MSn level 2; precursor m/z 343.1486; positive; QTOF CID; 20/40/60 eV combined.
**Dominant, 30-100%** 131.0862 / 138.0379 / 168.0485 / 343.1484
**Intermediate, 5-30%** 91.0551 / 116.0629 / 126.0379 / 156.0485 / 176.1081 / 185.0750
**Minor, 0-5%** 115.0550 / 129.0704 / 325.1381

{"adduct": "[M+H]+", "neutral_mass": "342.1402", "precursor_ion": "C19H23N2O2S+", "fragments": "168.0485 C8H10NOS+; 138.0379 C7H8NS+; 131.0862 C10H11+", "diagnostic_ions": "91.0551 = benzyl/tropylium", "formula": "C19H22N2O2S", "rdbe": "10", "groups": "amide, benzene ring, thiazole", "smiles": "C=CCC(C(=O)NCCc1nc2c(s1)COCC2)c1ccccc1"}
